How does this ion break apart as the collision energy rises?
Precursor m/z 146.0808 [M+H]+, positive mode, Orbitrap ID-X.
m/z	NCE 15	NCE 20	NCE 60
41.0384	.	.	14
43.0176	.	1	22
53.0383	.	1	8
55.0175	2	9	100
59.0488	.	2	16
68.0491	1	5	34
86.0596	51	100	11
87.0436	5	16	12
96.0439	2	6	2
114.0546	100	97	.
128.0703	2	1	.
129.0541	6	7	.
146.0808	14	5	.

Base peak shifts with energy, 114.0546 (C5H8NO2+) first, then 55.0175 (C3H3O+) at the top of the ramp.
formula	C6H11NO3
class	Organic acids and derivatives > Carboxylic acids and derivatives > Amino acids, peptides, and analogues
smiles	COC(=O)CCC(=O)CN
name	Methyl aminolevulinate
